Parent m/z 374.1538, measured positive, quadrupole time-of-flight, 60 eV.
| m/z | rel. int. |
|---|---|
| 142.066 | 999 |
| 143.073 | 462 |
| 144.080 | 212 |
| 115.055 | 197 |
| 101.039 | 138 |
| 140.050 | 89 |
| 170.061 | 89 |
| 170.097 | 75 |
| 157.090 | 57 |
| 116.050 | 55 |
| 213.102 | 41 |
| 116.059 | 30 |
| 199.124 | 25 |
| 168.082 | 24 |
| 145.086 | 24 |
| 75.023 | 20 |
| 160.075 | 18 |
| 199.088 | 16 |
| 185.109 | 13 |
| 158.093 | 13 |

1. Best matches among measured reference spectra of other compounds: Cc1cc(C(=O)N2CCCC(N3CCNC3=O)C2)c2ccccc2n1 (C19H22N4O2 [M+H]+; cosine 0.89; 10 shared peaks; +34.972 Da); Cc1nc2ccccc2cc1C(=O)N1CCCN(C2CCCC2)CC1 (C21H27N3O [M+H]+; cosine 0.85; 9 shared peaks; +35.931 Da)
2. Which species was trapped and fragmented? [M+H]+
3. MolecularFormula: C19H23N3O3S
4. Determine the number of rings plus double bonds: 10
5. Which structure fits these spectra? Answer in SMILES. Cc1cc(C(=O)N2CCOC3(CCS(=N)(=O)CC3)C2)c2ccccc2n1
